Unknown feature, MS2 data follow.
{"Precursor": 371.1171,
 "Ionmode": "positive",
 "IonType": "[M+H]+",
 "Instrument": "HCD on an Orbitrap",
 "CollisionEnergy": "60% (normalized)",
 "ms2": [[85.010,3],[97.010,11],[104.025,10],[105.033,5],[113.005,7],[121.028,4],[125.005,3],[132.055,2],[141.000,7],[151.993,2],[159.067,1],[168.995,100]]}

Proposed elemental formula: C18H18N4O3S
In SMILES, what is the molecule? CC(C)S(=O)(=O)c1ccccc1C(=O)Nc1cccc(-c2ncn[nH]2)c1
